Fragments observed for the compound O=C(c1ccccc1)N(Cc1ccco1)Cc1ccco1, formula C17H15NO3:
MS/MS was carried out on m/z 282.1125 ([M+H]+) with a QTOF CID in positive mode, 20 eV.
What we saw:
HIGH (> 30 %): 81.034 [C5H5O+]; 105.034 [C7H5O+]
MID (5–30 %): 134.061 [C8H8NO+]
LOW (≤ 5 %): 214.087 [C13H12NO2+]; 161.061 [C10H9O2+]
